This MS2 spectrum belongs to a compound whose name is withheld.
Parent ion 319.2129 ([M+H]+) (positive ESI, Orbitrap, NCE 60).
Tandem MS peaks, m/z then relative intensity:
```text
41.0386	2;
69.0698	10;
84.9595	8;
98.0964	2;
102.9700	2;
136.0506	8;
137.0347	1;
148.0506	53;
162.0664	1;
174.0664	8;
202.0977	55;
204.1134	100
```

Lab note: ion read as [M+H]+, so M = 319.2129 - 1.0073 = 318.2056 Da.
Mass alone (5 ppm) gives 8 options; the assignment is C17H26N4O2, error +0.1 ppm, RDBE 7.
Identify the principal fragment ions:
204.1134 C11H14N3O+, loss of C6H13NO
202.0977 C11H12N3O+, loss of C6H15NO
174.0664 C9H8N3O+, loss of C8H19NO
148.0506 C7H6N3O+, loss of C10H21NO
136.0506 C6H6N3O+, loss of C11H21NO
69.0698 C5H9+, loss of C12H18N4O2
Interpreted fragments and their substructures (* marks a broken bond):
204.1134 *C(=O)Nc1ccc(N2CCCCC2)nc1
202.0977 *C(=O)Nc1ccc(N2CCCCC2)nc1
69.0698 *CCCCC*
Formula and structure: C17H26N4O2; n1cc(NC(=O)N2CCC(O)(CC)C2)ccc1N1CCCCC1
